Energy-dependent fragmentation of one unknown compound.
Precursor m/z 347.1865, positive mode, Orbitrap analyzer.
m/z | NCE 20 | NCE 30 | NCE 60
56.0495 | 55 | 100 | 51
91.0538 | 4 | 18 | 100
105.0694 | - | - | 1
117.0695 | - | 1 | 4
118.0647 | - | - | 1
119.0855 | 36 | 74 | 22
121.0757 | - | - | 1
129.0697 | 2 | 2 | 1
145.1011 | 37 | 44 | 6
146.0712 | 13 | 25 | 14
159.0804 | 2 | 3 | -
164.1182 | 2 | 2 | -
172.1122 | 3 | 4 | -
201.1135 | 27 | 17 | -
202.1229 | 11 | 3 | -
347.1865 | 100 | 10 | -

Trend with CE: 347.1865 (C21H23N4O+) dominant early, 91.0538 (C7H7+) dominant late.
{"adduct": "[M+H]+", "formula": "C21H22N4O", "smiles": "CCC(C(=O)N1CC(n2cc(-c3ccccc3)nn2)C1)c1ccccc1"}
